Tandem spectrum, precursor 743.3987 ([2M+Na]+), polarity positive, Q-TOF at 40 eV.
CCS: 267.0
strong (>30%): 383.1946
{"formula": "C20H28N2O4"}
